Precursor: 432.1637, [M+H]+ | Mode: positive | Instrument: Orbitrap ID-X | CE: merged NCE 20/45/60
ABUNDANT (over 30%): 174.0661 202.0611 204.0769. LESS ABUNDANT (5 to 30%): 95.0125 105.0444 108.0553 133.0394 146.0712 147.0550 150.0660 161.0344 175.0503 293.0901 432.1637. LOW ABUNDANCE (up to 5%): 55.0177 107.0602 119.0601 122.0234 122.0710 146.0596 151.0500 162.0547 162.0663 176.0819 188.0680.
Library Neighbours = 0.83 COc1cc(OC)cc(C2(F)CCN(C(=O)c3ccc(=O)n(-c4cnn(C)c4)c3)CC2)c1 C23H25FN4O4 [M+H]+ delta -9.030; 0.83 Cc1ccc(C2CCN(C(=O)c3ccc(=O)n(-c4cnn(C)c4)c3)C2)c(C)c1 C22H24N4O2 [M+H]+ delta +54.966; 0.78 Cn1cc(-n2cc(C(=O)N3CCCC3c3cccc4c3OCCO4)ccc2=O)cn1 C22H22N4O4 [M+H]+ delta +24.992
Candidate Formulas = C20H31Cl2N3OS (-0.2 ppm), C19H25N7OS2 (+0.5 ppm), C21H20F3N5O2 (-1.1 ppm), C20H27F2NO5S (-3.2 ppm), C17H31ClFNO6S (+4.5 ppm); 86 CHNOPSFCl formulas within 5 ppm
Formula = C21H20F3N5O2
Smiles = Cn1cc(-n2cc(C(=O)N3CCN(c4cccc(C(F)(F)F)c4)CC3)ccc2=O)cn1
